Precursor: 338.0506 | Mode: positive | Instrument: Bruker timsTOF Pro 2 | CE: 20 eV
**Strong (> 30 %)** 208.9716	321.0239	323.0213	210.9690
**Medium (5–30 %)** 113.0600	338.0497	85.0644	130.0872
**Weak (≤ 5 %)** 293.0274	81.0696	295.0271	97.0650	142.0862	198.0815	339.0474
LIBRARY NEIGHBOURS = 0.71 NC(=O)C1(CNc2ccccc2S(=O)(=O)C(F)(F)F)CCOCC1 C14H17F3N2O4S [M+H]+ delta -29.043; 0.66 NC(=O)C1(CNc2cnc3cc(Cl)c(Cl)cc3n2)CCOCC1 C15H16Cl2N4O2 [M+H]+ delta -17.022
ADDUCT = [M+H]+
FORMULA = C14H16BrN3O2
FRAGMENTS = 321.0239 C14H14BrN2O2+, 208.9716 C8H6BrN2+, 113.0600 C6H9O2+
NEUTRAL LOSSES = H3N (ammonia) to 321.0239
RDBE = 8
SMILES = O=C(N)C1(CNc2ccc(Br)cc2C#N)CCOCC1
